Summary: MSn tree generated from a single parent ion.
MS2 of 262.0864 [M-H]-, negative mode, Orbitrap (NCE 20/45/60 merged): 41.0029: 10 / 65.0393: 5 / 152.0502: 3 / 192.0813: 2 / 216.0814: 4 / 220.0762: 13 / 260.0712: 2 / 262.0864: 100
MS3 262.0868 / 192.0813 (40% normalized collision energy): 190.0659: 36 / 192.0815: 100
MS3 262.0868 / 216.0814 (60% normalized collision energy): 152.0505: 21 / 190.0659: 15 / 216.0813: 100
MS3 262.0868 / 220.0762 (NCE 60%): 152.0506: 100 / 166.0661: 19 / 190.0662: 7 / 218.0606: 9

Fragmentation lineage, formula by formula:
C17H12NO2-, minus CH2O2 gives C16H10N-
C17H12NO2-, minus C2H2O gives C15H10NO-
FORMULA: C17H13NO2
SMILES: Oc1cc(O)cc(C=Cc2ccnc3ccccc23)c1
NAME: RV01
